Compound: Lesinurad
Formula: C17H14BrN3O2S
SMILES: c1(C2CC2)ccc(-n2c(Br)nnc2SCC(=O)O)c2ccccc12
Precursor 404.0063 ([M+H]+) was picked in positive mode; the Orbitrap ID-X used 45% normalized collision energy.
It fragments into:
BIG PEAKS: 105.9283,132.9392,221.1071
MID-SIZE PEAKS: 165.0696 [C13H9+],167.0852,179.0853,207.0914,220.0993,225.0603,246.1021,278.0745 [C16H12N3S+],279.0824 [C16H13N3S+]
